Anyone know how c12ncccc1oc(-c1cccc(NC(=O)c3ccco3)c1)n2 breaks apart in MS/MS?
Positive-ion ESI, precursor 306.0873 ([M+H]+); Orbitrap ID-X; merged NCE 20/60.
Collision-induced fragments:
strong (>30%): 306.087 [C17H12N3O3+]
medium (5-30%): 94.029 [C5H4NO+] 95.013 [C5H3O2+] 184.063 195.055 [C12H7N2O+] 211.074 [C12H9N3O+] 213.066 238.061 [C13H8N3O2+]
weak (<5%): 112.039 [C5H6NO2+] 185.071
